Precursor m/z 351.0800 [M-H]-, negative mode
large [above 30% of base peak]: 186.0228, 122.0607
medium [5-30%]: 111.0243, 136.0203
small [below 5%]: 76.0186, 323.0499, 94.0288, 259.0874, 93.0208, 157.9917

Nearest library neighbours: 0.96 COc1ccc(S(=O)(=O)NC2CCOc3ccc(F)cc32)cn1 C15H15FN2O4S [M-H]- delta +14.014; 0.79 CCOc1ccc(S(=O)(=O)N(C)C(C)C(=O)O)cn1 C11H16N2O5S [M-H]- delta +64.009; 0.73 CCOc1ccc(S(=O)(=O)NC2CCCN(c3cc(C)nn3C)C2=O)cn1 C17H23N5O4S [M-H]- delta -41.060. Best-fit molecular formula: C16H17FN2O4S. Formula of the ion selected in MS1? C16H16FN2O4S-. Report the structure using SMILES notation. CCOc1ccc(S(=O)(=O)NC2CCOc3ccc(F)cc32)cn1. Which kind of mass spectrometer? Bruker timsTOF Pro 2. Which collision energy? 40 eV. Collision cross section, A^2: 190.7.
